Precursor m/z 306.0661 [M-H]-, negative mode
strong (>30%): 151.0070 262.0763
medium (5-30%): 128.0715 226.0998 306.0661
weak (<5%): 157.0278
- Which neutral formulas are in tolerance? C14H14ClN3O3 (+3.3 ppm), C8H16ClF2N3O5 (-4.2 ppm), C12H11ClFN7 (-4.8 ppm), C12H18FNO3S2 (+7.0 ppm), C11H15ClF5NO (-9.3 ppm); 61 CHNOPSFCl formulas within 10 ppm
- Anyone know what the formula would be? C14H14ClN3O3
- Which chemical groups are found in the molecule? carboxylic acid, amide, pyridine, pyrrolidine, pyrazole, aryl chloride
- Inferred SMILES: O=C(O)CC1CCCN1C(=O)c1cnn2cccc(Cl)c12
- Record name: 2-(1-{4-chloropyrazolo[1,5-a]pyridine-3-carbonyl}pyrrolidin-2-yl)acetic acid
- Instrument: Bruker timsTOF Pro 2
- Energy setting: 20 eV
- Collision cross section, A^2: 171.4
